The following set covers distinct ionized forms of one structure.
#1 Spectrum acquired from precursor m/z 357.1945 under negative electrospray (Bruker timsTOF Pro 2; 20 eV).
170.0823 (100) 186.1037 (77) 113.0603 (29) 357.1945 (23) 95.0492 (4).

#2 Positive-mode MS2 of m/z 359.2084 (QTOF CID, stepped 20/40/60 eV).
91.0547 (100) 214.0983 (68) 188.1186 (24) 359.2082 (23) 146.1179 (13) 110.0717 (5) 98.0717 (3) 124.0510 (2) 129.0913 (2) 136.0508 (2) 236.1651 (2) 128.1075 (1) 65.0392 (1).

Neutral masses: 358.2018 from 357.1945 as [M-H]-, 358.2011 from 359.2084 as [M+H]+.
1. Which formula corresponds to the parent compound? C19H26N4O3
2. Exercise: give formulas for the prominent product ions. from the [M+H]+ precursor, 214.0983 C12H12N3O+; 188.1186 C11H14N3+; 146.1179 C7H16NO2+; 110.0717 C5H8N3+; 91.0547 C7H7+
3. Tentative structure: Cc1cc(NC(=O)NCC2(CO)CCOCC2)n(Cc2ccccc2)n1
4. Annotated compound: 3-(1-benzyl-3-methyl-1H-pyrazol-5-yl)-1-{[4-(hydroxymethyl)oxan-4-yl]methyl}urea
